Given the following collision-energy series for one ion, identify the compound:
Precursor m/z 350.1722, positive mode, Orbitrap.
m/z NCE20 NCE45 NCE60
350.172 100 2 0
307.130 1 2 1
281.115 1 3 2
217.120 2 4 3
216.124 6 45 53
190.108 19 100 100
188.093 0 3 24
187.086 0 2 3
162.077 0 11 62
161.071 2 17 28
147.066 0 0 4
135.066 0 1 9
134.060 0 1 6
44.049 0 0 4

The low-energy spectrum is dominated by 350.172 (C18H20N7O+), the high-energy spectrum by 190.108 (C9H12N5+).
1. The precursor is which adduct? [M+H]+
2. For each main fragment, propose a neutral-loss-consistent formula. 216.124 C11H14N5+; 190.108 C9H12N5+; 188.093 C9H10N5+; 162.077 C7H8N5+; 161.071 C9H9N2O+
3. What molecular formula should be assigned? C18H19N7O
4. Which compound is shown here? 6-[4-(1,3-benzoxazol-2-yl)piperazin-1-yl]-9-ethyl-9H-purine
5. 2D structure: c12ncn(CC)c1ncnc2N1CCN(c2nc3ccccc3o2)CC1
